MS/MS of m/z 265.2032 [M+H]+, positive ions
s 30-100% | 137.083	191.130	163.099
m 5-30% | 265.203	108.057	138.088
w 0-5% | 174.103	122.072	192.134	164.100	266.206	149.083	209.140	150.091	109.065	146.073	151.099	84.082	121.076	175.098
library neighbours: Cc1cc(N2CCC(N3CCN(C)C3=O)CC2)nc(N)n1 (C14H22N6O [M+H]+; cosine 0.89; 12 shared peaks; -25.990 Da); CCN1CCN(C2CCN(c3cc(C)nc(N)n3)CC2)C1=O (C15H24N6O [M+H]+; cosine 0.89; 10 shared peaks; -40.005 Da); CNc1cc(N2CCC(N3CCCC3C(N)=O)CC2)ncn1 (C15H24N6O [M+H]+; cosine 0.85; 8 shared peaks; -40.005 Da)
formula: C14H24N4O
smiles: Cc1cc(N2CCC(OCC(C)C)CC2)nc(N)n1
instrument: Bruker timsTOF Pro 2
collision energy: 40 eV
ccs: 171.0
